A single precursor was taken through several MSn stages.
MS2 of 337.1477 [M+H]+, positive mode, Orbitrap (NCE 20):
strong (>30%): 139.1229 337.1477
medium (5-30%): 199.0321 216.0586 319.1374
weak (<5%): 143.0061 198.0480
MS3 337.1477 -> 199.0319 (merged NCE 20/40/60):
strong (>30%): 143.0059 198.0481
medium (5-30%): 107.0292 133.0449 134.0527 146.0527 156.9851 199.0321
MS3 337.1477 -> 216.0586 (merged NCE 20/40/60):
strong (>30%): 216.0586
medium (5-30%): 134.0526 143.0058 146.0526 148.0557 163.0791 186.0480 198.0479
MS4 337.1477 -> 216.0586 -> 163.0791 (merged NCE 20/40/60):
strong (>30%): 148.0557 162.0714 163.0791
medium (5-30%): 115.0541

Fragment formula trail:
C18H23ClFN2O+ -(C8H14N2)-> C10H9ClFO+
C18H23ClFN2O+ -(C8H11N)-> C10H12ClFNO+ -(ClH2O)-> C10H10FN+
FORMULA	C18H22ClFN2O
SMILES	CC1(C#N)CCC(NC2CCOC2c2ccc(Cl)c(F)c2)CC1
